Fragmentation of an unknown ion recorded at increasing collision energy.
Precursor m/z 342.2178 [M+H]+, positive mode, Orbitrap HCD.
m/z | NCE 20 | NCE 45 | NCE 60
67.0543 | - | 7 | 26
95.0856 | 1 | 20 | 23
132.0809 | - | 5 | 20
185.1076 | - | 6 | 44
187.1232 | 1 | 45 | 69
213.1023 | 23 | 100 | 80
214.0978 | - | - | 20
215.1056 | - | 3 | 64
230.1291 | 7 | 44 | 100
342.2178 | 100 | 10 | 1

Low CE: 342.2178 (C20H28N3O2+) most intense. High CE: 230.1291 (C13H16N3O+) most intense.
{"formula": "C20H27N3O2", "smiles": "CCc1nc2ccc(C(=O)NC3CCC(CO)CC3)cc2nc1CC"}
